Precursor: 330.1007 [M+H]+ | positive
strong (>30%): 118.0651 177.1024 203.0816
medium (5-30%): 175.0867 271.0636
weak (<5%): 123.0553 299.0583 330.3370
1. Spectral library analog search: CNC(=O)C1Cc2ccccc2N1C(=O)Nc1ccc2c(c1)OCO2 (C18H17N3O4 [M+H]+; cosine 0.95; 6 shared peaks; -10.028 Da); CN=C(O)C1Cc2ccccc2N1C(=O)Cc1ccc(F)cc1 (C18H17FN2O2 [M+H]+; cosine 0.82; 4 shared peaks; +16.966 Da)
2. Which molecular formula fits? C17H16ClN3O2
3. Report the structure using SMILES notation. CNC(=O)C1Cc2ccccc2N1C(=O)Nc1ccccc1Cl
4. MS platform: Orbitrap ID-X
5. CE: NCE 20%
